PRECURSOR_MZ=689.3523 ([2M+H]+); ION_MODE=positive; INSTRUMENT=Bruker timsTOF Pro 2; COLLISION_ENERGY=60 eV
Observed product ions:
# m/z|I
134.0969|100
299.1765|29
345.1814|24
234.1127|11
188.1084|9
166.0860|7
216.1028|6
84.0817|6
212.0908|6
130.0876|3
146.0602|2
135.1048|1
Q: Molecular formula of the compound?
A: C19H24N2O4
Q: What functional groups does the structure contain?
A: carboxylic acid; amide; lactam; benzene ring
Q: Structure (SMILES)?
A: Cc1cccc(N2CC(C(=O)NC3(C(=O)O)CCCC3)CC2=O)c1C
